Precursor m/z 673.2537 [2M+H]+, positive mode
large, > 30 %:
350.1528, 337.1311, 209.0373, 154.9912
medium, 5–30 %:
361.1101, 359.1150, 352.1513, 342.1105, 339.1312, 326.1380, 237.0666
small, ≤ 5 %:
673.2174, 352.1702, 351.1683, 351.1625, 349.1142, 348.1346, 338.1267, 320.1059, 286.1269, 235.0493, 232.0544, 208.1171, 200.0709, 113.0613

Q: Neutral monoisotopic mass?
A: 336.1241
Q: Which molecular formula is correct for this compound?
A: C17H21ClN2O3
Q: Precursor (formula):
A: C34H43Cl2N4O6+
Q: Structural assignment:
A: C1CC(=O)NC(C)C1NC(=O)c1ccc(OC2CCC2)cc1Cl
Q: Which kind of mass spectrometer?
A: Bruker timsTOF Pro 2
Q: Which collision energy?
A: 20/40/60 eV combined
Q: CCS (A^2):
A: 254.6
